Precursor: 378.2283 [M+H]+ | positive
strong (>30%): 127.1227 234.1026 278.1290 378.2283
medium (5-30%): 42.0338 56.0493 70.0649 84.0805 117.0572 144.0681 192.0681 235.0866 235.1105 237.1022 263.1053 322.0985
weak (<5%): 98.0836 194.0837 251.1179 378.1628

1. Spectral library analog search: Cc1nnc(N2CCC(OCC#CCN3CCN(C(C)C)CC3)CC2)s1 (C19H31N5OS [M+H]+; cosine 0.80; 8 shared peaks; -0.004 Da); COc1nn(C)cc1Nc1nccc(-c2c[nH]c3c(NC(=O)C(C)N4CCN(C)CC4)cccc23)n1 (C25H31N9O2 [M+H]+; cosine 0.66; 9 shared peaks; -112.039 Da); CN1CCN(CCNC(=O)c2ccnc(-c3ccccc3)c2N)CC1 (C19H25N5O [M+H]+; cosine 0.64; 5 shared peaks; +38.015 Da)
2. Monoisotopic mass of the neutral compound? 377.2216
3. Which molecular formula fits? C22H27N5O
4. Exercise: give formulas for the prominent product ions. 278.1290 C17H16N3O+; 234.1026 C15H12N3+; 127.1227 C7H15N2+
5. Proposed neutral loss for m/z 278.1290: C5H12N2
6. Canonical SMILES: COc1ccc(-c2nc(NCCN3CCN(C)CC3)c3ccccc3n2)cc1
7. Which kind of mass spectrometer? Orbitrap ID-X, MSn scans merged into one pseudo-MS2
8. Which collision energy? stepped or merged NCE 20/40/45/60
